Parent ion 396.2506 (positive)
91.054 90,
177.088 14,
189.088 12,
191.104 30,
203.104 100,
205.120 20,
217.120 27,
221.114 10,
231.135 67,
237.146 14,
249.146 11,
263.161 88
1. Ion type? [M+H]+
2. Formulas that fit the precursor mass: C21H29N7O (-0.1 ppm), C23H32F3NO (-0.7 ppm), C26H31F2N (+2.2 ppm), C19H39FNO2PS (+2.6 ppm), C20H34ClN5O (-4.7 ppm); 21 CHNOPSFCl formulas within 5 ppm
3. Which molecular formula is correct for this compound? C21H29N7O
4. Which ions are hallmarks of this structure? 91.054 = benzyl/tropylium
5. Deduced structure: COCCCNc1nc(N2CCN(Cc3ccccc3)CC2)nc2c1cnn2C
6. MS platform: Orbitrap ID-X
7. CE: NCE 60
